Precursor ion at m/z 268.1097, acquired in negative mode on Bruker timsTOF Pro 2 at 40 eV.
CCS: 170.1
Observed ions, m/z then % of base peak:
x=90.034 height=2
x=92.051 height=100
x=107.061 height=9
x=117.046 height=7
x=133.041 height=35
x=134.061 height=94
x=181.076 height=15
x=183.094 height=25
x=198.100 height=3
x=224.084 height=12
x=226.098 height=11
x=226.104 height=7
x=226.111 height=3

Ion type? [M-H]-
Determine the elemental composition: C15H15N3O2
Deduced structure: N(C(=O)c1cccc(NC(C)=O)c1)c1ccc(C)cn1
